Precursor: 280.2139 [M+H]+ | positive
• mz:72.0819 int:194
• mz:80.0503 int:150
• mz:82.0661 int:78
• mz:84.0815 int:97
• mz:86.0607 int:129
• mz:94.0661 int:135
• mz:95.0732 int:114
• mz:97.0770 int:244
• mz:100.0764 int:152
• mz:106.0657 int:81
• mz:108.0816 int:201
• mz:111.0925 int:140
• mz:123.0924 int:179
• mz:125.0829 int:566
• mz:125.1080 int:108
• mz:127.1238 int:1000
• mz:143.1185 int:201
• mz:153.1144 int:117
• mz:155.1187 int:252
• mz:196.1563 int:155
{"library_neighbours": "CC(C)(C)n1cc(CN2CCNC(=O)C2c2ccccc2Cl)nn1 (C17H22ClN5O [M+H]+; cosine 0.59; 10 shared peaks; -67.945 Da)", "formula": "C14H25N5O", "smiles": "CCN1CCN(Cc2cn(C(C)(C)C)nn2)C(C)C1=O", "instrument": "Bruker timsTOF Pro 2", "collision_energy": "40 eV", "ccs": "172.0"}
